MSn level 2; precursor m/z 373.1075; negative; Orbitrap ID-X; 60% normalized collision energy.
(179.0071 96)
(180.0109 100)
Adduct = [M+Cl]-
Formula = C18H18N4O3
Smiles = Cc1cccc(NC(=O)NCCn2nc(-c3ccco3)ccc2=O)c1
